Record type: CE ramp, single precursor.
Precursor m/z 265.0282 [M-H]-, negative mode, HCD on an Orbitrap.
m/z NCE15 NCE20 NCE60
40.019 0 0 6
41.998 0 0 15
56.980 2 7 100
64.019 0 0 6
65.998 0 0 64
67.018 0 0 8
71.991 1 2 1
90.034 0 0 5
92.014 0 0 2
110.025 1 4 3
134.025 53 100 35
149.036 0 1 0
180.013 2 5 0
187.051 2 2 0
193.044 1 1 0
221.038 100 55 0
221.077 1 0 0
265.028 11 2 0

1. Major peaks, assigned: 221.038 C10H9N2O2S-; 41.998 CNO-
2. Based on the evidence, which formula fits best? C11H10N2O4S
3. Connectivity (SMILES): O=C(O)c1csc(CCNC(=O)c2ccco2)n1
